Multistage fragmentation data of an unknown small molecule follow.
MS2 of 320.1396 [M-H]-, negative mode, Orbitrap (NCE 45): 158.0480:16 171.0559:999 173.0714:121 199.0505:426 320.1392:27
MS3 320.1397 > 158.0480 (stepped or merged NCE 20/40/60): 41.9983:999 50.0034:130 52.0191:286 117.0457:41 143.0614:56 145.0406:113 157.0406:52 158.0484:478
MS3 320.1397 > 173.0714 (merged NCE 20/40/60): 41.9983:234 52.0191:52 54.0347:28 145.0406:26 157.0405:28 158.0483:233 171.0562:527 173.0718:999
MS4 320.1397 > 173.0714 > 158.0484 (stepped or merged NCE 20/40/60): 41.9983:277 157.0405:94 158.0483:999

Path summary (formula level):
C19H18N3O2- -(C10H12NO)-> C9H6N2O-
C19H18N3O2- -(C9H9NO)-> C10H9N2O- -(CH3)-> C9H6N2O-
{"formula": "C19H19N3O2", "class": "Organoheterocyclic compounds > Diazanaphthalenes > Benzodiazines", "smiles": "CC(NC(=O)CCc1nc2ccccc2c(=O)[nH]1)c1ccccc1"}
